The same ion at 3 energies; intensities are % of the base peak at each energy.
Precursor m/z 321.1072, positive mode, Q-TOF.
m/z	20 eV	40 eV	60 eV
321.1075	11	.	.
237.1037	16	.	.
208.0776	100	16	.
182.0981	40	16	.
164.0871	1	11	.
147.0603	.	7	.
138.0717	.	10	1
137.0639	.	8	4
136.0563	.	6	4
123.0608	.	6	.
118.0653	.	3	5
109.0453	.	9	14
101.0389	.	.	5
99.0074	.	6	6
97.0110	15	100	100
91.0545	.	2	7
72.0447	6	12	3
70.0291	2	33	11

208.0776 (C11H11FNO2+) rules the low-energy spectrum, and 97.0110 (C5H5S+) rules the high-energy one.
adduct	[M+H]+
fragments	237.1037 C12H14FN2O2+; 208.0776 C11H11FNO2+; 182.0981 C10H13FNO+; 164.0871 C10H11FN+; 109.0453 C7H6F+; 97.0110 C5H5S+; 72.0447 C3H6NO+; 70.0291 C3H4NO+
formula	C16H17FN2O2S
smiles	O=C(NCc1cccs1)N1CCOC(c2cccc(F)c2)C1
